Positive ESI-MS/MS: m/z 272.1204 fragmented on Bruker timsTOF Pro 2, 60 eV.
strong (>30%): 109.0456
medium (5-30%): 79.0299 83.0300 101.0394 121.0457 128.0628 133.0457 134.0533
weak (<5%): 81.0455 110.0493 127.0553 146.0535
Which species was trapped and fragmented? [M+H]+
Molecule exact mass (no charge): 271.1121
Determine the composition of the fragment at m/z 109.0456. C7H6F+
Q: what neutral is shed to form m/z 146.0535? C5H8N3O
So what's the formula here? C15H14FN3O
Unsaturation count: 10
Candidate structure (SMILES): O=C(NCC1(c2ccc(F)cc2)CC1)c1cnccn1
